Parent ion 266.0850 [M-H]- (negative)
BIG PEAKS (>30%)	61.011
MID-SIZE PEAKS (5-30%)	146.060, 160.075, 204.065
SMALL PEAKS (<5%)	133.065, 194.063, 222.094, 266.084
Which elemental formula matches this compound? C13H17NO3S
Any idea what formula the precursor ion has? C13H16NO3S-
What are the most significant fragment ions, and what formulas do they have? 204.065 C11H10NO3-; 160.075 C10H10NO-; 146.060 C9H8NO-; 61.011 C2H5S-
Annotated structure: CCSCCC(NC(=O)c1ccccc1)C(=O)O
Instrument: Orbitrap ID-X
Energy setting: 30% (normalized)
